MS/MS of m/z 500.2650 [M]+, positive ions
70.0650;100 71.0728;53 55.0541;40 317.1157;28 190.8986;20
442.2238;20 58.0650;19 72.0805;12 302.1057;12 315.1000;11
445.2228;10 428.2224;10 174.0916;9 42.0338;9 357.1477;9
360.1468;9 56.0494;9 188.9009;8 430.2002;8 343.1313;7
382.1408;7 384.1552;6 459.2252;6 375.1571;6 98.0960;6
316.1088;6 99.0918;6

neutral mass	500.2648
candidate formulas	C22H43F2N2O4PS (+1.3 ppm), C27H32N8O2 (+1.5 ppm), C21H43Cl2FN6S (+4.9 ppm); 92 CHNOPSFCl formulas within 5 ppm
formula	C27H32N8O2
fragments	71.0728 C4H9N+, 70.0650 C4H8N+, 55.0541 C4H7+
class	Piperazines
smiles	C=CCn1c(=O)c2cnc(Nc3ccc(N4CCN(C)CC4)cc3)nc2n1-c1cccc(C(C)(C)O)n1
instrument	Orbitrap ID-X
collision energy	45% (normalized)
